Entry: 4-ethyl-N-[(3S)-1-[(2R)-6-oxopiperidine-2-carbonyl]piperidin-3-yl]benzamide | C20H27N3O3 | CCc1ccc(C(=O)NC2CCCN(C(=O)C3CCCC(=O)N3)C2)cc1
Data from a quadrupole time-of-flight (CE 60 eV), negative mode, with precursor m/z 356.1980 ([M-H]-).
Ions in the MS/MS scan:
# mass/charge  Intensity [%]
96.045  100
105.071  28
108.043  5
123.057  11
130.066  5
147.081  3
148.076  46
231.150  24
CCS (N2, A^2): 194.4
